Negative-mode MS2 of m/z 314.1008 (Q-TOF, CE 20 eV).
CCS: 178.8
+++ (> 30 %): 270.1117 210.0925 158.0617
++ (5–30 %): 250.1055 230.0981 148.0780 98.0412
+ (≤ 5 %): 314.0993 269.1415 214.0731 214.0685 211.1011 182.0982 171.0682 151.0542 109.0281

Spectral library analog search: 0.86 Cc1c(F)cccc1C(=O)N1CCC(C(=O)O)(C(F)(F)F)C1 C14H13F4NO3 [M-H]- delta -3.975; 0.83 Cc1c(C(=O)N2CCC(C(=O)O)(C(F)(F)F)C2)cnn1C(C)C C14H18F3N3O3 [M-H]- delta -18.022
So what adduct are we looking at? [M-H]-
What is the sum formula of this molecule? C15H16F3NO3
List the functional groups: carboxylic acid, amide, benzene ring, pyrrolidine, trifluoromethyl
Structure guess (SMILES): CCc1ccccc1C(=O)N1CCC(C(=O)O)(C(F)(F)F)C1
